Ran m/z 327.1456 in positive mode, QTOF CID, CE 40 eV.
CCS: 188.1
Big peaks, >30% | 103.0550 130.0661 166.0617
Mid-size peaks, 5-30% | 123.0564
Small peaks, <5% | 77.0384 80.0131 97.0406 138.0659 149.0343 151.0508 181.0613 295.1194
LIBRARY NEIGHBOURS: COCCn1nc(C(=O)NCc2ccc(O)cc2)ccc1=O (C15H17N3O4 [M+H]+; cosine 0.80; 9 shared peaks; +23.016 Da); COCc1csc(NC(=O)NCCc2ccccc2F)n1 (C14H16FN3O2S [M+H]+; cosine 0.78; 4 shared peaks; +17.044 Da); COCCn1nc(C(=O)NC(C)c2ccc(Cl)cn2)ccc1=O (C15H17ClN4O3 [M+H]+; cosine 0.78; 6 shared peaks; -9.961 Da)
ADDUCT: [M+H]+
NEUTRAL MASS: 326.1379
FORMULA: C17H18N4O3
FRAGMENTS: 166.0617 C7H8N3O2+, 130.0661 C9H8N+, 103.0550 C8H7+
GROUPS: amide; methoxy; nitrile; benzene ring
SMILES: COCCn1nc(C(=O)NC(C)c2ccc(C#N)cc2)ccc1=O
